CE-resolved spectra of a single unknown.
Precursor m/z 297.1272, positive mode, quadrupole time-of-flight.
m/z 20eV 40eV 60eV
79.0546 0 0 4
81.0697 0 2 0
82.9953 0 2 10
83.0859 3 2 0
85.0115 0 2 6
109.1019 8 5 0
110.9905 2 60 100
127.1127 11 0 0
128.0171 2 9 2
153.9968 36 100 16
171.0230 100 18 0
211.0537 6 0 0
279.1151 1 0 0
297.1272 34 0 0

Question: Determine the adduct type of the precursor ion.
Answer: [M+H]+
Question: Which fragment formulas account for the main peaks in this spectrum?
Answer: 153.9968 C6H4NO2S+, 127.1127 C8H15O+, 110.9905 C5H3OS+
Question: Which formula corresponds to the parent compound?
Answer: C14H20N2O3S
Question: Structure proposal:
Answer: CCC(NC(=O)c1ccc(C(N)=O)s1)C1CCOCC1
